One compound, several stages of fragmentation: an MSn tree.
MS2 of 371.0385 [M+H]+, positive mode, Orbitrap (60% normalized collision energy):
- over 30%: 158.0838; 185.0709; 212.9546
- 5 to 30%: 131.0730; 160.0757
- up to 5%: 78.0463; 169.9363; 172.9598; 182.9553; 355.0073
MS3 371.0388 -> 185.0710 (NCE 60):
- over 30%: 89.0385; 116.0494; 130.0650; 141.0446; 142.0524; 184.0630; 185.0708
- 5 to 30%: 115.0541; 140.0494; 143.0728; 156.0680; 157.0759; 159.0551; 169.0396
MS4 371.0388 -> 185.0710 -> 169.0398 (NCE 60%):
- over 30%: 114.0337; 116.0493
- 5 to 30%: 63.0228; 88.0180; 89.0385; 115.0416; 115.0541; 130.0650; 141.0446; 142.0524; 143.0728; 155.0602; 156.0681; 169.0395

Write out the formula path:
C18H16BrN2O2+ -(C7H7BrO)-> C11H9N2O+ -(CH4)-> C10H5N2O+
Formula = C18H15BrN2O2
Smiles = COc1ccc(Br)cc1C(=O)Nc1cccc2nc(C)ccc12
